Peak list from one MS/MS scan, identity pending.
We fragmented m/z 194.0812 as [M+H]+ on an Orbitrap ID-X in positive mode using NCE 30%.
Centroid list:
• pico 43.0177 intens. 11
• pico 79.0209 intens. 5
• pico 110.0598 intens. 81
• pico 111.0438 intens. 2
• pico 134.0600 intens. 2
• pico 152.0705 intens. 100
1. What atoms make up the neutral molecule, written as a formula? C10H11NO3
2. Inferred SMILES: CC(=O)Nc1ccc(OC(C)=O)cc1
3. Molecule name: Diacetamate
